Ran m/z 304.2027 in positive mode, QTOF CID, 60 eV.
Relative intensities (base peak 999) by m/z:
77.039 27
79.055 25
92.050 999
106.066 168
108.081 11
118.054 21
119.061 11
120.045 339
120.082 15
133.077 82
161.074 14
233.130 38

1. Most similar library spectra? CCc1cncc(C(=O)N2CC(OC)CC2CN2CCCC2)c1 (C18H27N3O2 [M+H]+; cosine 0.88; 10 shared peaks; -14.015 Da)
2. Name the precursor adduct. [M+H]+
3. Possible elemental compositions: C17H25N3O2 (+2.5 ppm), C15H30NO3P (-3.0 ppm), C12H25F4N3O (+6.8 ppm), C14H29N3O2S (-8.7 ppm), C12H23F2N7 (-9.5 ppm); 10 CHNOPSFCl formulas within 10 ppm
4. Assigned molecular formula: C17H25N3O2
5. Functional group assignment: amide; methoxy; tertiary amine; pyridine; pyrrolidine
6. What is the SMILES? COC1CC(CN2CCCC2)N(C(=O)c2cncc(C)c2)C1
